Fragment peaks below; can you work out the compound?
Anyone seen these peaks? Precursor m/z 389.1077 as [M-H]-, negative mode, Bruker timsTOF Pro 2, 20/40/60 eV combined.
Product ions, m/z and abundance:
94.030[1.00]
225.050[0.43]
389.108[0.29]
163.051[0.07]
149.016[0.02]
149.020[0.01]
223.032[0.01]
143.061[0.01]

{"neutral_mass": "390.1150", "precursor_ion": "C21H17N4O2S-", "fragments": "225.050 C13H9N2S-, 163.051 C8H7N2O2-, 94.030 C5H4NO-", "formula": "C21H18N4O2S", "rdbe": "15", "groups": "amide; benzene ring; pyridine; thiophene; pyrazole", "smiles": "O=C(NCCn1ccccc1=O)c1cn(-c2ccccc2)nc1-c1cccs1"}
